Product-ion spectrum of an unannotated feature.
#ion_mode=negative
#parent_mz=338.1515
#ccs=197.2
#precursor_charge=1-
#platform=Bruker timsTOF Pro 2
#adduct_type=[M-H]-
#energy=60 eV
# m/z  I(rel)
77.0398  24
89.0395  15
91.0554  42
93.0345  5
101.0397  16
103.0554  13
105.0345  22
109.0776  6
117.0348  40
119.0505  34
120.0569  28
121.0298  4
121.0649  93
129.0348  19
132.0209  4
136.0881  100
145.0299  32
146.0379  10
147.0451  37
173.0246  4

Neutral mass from [M-H]-: 338.1515 + 1.0073 = 339.1588 Da.
10 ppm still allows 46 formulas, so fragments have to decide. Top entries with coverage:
C12H21N9OS -0.6 ppm, 100%
C19H21N3O3 +1.4 ppm, 100%
C16H22FN3O4 -1.9 ppm, 100%
C17H26NO4P -3.4 ppm, 100%
C14H22ClN7O +4.0 ppm, 100%
Fragment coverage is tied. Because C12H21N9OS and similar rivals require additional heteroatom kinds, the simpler C19H21N3O3 is chosen (+1.4 ppm; RDBE 11).
The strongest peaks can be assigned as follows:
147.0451 C9H7O2-, loss of C10H13N3O
136.0881 C7H10N3-, loss of C12H10O3
121.0649 C8H9O-, loss of C11H11N3O2
117.0348 C8H5O-, loss of C11H15N3O2
91.0554 C7H7-, loss of C12H13N3O3
Pieces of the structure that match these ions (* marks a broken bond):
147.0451 *C(*)c1ccc2c(c1)OCCO2
136.0881 *Nc1cnc(C(C)C)nc1
Formula C19H21N3O3 - structure CC(C)c1ncc(NC(=O)C2CC2c2ccc3c(c2)OCCO3)cn1.
